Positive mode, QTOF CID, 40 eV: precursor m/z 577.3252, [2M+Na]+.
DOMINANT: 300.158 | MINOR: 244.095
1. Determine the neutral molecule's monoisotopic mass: 277.1678
2. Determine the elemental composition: C16H23NO3
3. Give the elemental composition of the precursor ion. C32H46N2NaO6+
4. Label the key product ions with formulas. 300.158 C16H23NNaO3+
5. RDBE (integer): 6
6. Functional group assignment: amide; alcohol; benzene ring; pyrrolidine
7. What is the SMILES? CC(C)(C)OC(C(=O)N1CCC(O)C1)c1ccccc1
